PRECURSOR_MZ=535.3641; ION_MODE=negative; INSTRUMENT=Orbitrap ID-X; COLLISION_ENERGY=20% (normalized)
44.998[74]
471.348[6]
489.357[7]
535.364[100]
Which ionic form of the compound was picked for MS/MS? [M+HCOO]-. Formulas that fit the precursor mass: C30H50O5 (+0.1 ppm), C23H47F5N4O (-2.3 ppm), C31H46N4O (-2.6 ppm), C28H47FN4O2 (-4.9 ppm); 18 CHNOPSFCl formulas within 5 ppm. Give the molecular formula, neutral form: C30H50O5. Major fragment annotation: 489.357 C30H49O5-; 471.348 C30H47O4-. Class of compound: Lipids and lipid-like molecules > Prenol lipids. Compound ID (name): Alisol A. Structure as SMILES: C1CC2(C)C(CCC3(C)C2C(O)CC2=C(C(C)CC(O)C(O)C(C)(C)O)CCC23C)C(C)(C)C1=O. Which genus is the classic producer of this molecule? Alisma.
